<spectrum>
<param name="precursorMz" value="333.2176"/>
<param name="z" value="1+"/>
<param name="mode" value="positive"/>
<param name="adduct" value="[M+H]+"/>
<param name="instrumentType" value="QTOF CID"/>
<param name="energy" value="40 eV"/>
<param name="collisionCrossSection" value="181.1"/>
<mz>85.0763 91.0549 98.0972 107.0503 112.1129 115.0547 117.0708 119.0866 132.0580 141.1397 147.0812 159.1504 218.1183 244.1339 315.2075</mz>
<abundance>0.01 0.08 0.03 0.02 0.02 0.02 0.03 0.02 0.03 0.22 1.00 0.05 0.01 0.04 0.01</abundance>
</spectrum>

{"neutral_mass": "332.2100", "formula": "C19H28N2O3", "smiles": "COc1ccc2c(c1)C(C(=O)N1CCN(CC(C)(C)O)CC1)CC2"}
